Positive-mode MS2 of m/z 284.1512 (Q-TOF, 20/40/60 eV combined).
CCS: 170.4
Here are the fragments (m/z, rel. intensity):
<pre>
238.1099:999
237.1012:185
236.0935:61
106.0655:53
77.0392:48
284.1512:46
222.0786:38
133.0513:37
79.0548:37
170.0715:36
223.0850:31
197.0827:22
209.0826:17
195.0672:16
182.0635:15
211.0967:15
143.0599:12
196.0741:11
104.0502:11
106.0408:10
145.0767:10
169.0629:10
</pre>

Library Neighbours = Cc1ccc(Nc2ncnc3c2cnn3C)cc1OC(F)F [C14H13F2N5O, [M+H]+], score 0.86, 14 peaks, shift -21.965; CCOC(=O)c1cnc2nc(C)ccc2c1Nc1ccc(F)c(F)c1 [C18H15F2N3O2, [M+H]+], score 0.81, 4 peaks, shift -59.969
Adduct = [M+H]+
Formula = C15H17N5O
Diagnostic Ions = 77.0392 = phenyl
Groups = aniline nitrogen; benzene ring; imidazole; pyrimidine
Smiles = CCOCc1cccc(Nc2ncnc3c2ncn3C)c1
